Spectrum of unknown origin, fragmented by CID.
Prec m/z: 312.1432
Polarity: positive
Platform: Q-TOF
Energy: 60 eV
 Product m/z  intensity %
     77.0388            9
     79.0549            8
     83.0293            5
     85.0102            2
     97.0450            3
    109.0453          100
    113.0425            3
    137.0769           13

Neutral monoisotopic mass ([M+H]+): 312.1432 - 1.0073 = 311.1359 Da
We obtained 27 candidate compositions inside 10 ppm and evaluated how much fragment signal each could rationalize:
C16H22FNO2S +1.3 ppm, 100%
C16H19F2NO3 +8.4 ppm, 100%
C14H21F4NS +9.1 ppm, 100%
Fragment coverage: C16H22FNO2S equals C16H19F2NO3. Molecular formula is C16H22FNO2S (+1.3 ppm, RDBE 6).
Key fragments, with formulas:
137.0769 C9H10F+, loss of C7H13NO2S
109.0453 C7H6F+, loss of C9H17NO2S; fluorobenzyl
77.0388 C6H5+, loss of C10H18FNO2S; phenyl
The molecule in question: 2-(4-fluorophenyl)-N-[(4-hydroxythian-4-yl)methyl]-2-methylpropanamide (C16H22FNO2S), SMILES CC(C)(C(=O)NCC1(O)CCSCC1)c1ccc(F)cc1.
